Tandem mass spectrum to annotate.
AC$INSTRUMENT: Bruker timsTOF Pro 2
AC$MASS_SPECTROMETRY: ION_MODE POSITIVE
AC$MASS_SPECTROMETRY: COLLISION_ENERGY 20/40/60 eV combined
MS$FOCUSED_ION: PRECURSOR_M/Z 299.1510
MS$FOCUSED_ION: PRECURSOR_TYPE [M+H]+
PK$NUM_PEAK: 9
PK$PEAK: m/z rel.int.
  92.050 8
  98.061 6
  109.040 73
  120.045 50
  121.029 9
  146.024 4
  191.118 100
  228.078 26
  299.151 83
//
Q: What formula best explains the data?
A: C16H18N4O2
Q: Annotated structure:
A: Cc1cc(C(=O)Nc2ccc(C(=O)N3CCCC3)cc2)[nH]n1
